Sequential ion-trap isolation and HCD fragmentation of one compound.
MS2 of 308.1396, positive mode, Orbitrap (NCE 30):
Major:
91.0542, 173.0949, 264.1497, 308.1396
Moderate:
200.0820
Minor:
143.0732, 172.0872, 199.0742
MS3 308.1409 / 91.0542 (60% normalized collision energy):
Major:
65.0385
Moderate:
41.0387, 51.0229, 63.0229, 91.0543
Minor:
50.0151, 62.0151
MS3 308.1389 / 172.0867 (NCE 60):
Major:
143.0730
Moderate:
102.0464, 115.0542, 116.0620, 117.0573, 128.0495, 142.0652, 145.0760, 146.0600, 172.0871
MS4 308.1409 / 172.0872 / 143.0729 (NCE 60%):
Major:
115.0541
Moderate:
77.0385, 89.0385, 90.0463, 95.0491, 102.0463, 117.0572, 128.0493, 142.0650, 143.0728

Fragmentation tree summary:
C18H18N3O2+, minus C11H11N3O2 gives C7H7+
C18H18N3O2+, minus C8H8O2 gives C10H10N3+, minus HN2 gives C10H9N+
- Anyone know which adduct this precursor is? [M+H]+
- Top-ranked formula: C18H17N3O2
- Compound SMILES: Cc1cc(NNC(=O)OCc2ccccc2)c2ccccc2n1
